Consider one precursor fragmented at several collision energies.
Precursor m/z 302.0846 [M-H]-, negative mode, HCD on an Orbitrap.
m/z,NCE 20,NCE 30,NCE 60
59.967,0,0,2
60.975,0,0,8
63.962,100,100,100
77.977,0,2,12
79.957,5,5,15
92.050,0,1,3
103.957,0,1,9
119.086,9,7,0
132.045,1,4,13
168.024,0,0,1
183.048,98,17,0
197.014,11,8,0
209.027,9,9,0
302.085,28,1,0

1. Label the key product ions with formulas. 197.014 C8H7NO3S-; 183.048 C9H11O2S-; 79.957 O3S-; 77.977 CH2O2S-; 63.962 O2S-
2. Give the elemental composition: C16H17NO3S
3. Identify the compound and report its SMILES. Cc1ccc(CS(=O)(=O)CC(=O)Nc2ccccc2)cc1
